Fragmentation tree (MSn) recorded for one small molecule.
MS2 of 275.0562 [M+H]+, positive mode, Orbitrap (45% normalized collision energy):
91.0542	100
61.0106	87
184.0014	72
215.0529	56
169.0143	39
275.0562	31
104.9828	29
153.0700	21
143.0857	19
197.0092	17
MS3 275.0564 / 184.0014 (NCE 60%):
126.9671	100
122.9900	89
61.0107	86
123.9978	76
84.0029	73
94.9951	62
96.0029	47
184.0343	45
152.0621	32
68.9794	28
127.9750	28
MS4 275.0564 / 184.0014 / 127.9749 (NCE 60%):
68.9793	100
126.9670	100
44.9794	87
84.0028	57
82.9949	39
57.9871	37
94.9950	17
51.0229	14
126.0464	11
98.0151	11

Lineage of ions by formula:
C15H15OS2+, minus C7H7 gives C8H8OS2+, minus C3H4O gives C5H4S2+
Identify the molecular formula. C15H14OS2
SMILES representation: O=C1C(=Cc2ccccc2)CCC1=C1SCCS1
